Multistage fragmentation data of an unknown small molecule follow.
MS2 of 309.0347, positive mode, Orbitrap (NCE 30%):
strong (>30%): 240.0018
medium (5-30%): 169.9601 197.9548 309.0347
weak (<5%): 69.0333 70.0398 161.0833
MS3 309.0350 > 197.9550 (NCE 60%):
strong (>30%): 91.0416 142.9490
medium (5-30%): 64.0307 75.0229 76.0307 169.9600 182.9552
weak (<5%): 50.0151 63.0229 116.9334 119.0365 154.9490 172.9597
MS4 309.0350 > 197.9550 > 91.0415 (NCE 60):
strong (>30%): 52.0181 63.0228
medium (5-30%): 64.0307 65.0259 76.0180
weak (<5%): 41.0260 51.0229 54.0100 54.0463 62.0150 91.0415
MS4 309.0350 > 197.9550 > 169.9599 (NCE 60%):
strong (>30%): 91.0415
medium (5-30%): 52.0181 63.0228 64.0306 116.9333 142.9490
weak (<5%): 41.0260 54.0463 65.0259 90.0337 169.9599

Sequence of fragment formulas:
C12H14BrN4O+ -(C5H9N3)-> C7H5BrNO+ -(CBrO)-> C6H5N+
C12H14BrN4O+ -(C5H9N3)-> C7H5BrNO+ -(CO)-> C6H5BrN+
{"adduct": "[M+H]+", "formula": "C12H13BrN4O", "smiles": "CC(Cn1cncn1)C(=O)Nc1ccc(Br)cc1"}
